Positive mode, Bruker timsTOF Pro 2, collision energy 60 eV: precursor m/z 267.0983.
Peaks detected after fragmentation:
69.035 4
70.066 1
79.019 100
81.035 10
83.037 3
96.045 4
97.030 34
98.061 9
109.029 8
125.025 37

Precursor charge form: [M+H]+. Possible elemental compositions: C9H15FN2O6 (-1.5 ppm), C12H14N2O5 (+2.8 ppm), C7H15ClF4N4 (-4.2 ppm), C12H14F4O2 (-7.4 ppm), C5H14F4N6S (-10.0 ppm); 26 CHNOPSFCl formulas within 10 ppm. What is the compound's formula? C12H14N2O5. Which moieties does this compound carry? carboxylic acid, amide, lactam, furan. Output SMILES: CN1CC(C(=O)NCc2ccc(C(=O)O)o2)CC1=O. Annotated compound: 5-{[(1-methyl-5-oxopyrrolidin-3-yl)formamido]methyl}furan-2-carboxylic acid.
